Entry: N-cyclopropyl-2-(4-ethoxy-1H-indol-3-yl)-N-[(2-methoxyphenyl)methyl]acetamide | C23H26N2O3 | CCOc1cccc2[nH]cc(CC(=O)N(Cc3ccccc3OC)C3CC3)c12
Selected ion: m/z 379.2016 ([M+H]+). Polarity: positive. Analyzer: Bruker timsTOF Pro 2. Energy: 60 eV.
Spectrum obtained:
91.055/999[C7H7+] 121.065/153[C8H9O+] 131.073/69[C9H9N+] 130.066/64[C9H8N+] 93.070/62[C7H9+] 146.097/56[C10H12N+] 65.039/29[C5H5+] 77.039/28[C6H5+] 174.092/28[C11H12NO+]
